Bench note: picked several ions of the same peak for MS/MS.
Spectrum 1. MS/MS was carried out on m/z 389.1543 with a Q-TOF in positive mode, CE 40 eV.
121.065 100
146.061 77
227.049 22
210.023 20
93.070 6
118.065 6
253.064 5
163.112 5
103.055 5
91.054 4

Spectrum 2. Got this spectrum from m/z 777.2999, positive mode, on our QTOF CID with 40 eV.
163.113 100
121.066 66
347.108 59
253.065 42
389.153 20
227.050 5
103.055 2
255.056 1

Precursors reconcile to 388.1470 from 389.1543 as [M+H]+, 388.1463 from 777.2999 as [2M+H]+.
FORMULA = C20H24N2O4S
FRAGMENTS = from the [M+H]+ precursor, 210.023 C9H8NO3S+, 146.061 C9H8NO+, 121.065 C8H9O+, 118.065 C8H8N+, 93.070 C7H9+
SMILES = CC(C)Oc1ccc(C(C)NS(=O)(=O)c2ccc3c(c2)C(=O)NCC3)cc1
